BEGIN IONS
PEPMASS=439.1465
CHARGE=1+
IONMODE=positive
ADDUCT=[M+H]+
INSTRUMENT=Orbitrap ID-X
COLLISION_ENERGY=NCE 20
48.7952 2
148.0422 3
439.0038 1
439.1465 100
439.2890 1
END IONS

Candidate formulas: C19H26N4O4S2 (-0.7 ppm), C14H29F2N2O7PS (-2.0 ppm), C23H23F4O2P (+4.7 ppm); 132 CHNOPSFCl formulas within 5 ppm. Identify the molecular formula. C19H26N4O4S2. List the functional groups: amide; methoxy; sulfonamide; benzene ring; piperazine; pyrrolidine; thiazole. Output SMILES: COc1ccc(C)c2sc(N3CCN(C(=O)C4CCCN4S(C)(=O)=O)CC3)nc12.
